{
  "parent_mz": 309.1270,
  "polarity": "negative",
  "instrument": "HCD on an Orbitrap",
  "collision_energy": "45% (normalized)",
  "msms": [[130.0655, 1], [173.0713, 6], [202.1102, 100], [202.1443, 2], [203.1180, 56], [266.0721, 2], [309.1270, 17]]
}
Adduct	[M-H]-
Neutral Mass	310.1351
Fragments	203.1180 C12H15N2O-; 202.1102 C12H14N2O-; 173.0713 C10H9N2O-
Formula	C15H22N2O3S
Groups	amide; aniline nitrogen; sulfonamide; benzene ring
Smiles	CCC(=O)N1CCCc2cc(NS(=O)(=O)C(C)C)ccc21
